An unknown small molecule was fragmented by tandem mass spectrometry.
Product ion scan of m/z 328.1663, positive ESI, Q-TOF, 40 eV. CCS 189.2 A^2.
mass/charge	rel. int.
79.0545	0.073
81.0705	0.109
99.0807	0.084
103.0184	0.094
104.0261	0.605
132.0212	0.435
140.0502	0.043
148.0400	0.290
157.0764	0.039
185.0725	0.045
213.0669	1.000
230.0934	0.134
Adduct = [M+H]+
Formula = C18H21N3O3
Smiles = O=C(NCC1(CCO)CC1)c1ccc(-c2nc(C3CC3)no2)cc1
